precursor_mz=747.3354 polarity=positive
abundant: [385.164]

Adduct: [2M+Na]+
Formula: C21H22N4O2
Fragments: 385.164 C21H22N4NaO2+
Instrument: Bruker timsTOF Pro 2
Collision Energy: 40 eV
Ccs: 272.5
